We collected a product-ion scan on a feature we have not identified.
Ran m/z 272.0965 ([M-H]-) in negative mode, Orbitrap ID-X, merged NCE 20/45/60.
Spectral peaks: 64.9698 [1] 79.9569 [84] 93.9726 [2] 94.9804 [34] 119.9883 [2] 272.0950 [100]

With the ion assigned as [M-H]-, the free molecule has mass 272.0965 + 1.0073 = 273.1038.
Got 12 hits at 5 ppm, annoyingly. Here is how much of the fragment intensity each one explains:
C12H19NO4S +1.1 ppm, 100%
C11H17FN3O2P -1.7 ppm, 29%
C9H20FNO5S -3.1 ppm, 100%
Equal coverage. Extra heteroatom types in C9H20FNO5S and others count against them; C12H19NO4S stands (+1.1 ppm, RDBE 4).
Peak-by-peak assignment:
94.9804 CH3O3S-, loss of C11H15NO
79.9569 O3S-, loss of C12H18NO; SO3 radical anion
Structural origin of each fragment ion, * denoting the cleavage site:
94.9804 *CS(=O)(=O)O
79.9569 *S(=O)(=O)O
Output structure CCN(CC(O)CS(=O)(=O)O)c1cccc(C)c1, formula C12H19NO4S.
